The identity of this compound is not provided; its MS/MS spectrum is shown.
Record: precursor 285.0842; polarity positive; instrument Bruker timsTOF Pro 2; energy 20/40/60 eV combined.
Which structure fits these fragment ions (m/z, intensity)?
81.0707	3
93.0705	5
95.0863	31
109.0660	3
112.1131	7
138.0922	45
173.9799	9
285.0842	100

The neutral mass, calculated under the [M+H]+ assumption, is 285.0842 - 1.0073 = 284.0769 Da.
42 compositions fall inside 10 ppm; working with C11H16N4OS2 (+1.3 ppm; RDBE 6).
Reading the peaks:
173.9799 C4H4N3OS2+, loss of C7H13N
138.0922 C8H12NO+, loss of C3H5N3S2
112.1131 C7H14N+, loss of C4H3N3OS2
109.0660 C7H9O+, loss of C4H8N4S2
95.0863 C7H11+, loss of C4H6N4OS2
93.0705 C7H9+, loss of C4H8N4OS2
81.0707 C6H9+, loss of C5H8N4OS2
Match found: C11H16N4OS2 / CSc1nsc(NC(=O)N2CCC3CCCC32)n1
